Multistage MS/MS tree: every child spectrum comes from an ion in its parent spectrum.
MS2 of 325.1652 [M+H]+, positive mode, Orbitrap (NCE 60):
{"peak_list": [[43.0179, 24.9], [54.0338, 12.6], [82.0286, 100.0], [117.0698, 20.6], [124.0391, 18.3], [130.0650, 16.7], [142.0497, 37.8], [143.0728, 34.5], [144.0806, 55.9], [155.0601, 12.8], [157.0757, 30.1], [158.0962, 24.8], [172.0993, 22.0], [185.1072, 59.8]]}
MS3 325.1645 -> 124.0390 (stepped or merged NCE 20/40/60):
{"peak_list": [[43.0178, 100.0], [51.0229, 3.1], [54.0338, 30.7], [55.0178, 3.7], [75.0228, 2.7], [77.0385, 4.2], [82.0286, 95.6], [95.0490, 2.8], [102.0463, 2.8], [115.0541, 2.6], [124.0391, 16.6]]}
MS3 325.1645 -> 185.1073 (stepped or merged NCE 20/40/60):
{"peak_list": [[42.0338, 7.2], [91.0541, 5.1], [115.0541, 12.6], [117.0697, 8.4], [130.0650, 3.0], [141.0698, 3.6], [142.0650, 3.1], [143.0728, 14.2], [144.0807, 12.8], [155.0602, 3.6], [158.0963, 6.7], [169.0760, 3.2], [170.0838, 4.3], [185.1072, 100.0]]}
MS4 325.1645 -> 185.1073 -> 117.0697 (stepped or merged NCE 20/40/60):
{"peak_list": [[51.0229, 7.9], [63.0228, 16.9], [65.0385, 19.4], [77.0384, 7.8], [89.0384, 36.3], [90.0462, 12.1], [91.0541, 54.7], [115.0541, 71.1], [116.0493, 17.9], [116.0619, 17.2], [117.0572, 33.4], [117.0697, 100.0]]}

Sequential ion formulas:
C18H21N4O2+ -(C12H15N3)-> C6H6NO2+
C18H21N4O2+ -(C6H8N2O2)-> C12H13N2+
- Formula: C18H20N4O2
- What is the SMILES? Cc1noc(C)c1C(=O)NCCc1ccc(-c2cnn(C)c2)cc1
